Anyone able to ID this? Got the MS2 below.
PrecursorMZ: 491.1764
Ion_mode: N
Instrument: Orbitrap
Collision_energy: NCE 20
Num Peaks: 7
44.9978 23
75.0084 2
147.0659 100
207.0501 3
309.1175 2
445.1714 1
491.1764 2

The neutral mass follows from [M+HCOO]- as 491.1764 - 44.9982 = 446.1782 Da.
The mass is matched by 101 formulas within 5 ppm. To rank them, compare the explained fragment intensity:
C18H32F2O8S -0.9 ppm, 100%
C14H23FN10O6 -0.9 ppm, 100%
C20H30O11 -1.4 ppm, 100%
C16H26F4N4O6 -1.5 ppm, 100%
Rather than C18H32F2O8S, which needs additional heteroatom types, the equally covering C20H30O11 is selected (-1.4 ppm, RDBE 6).
Candidate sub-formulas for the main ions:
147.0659 C6H11O4-, loss of C15H20O9
44.9978 CHO2-, loss of C20H30O11
Proposed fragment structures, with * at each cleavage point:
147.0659 *OC(=O)C(O)C(C)(O)CC
Verdict: CCC(C)(O)C(O)C(=O)OCc1ccc(OC2OC(CO)C(O)C(O)C2O)c(OC)c1 (formula C20H30O11).
Similar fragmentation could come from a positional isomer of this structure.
